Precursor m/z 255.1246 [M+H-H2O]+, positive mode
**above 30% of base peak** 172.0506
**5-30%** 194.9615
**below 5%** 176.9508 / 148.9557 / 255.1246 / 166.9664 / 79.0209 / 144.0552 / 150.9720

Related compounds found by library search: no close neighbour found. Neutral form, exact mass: 272.1273. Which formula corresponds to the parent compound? C14H16N4O2. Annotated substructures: carboxylic acid, tertiary amine, benzene ring. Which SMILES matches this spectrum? Cn1cc(CN2Cc3ccccc3CC2C(=O)O)nn1. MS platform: Orbitrap ID-X. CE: NCE 20.
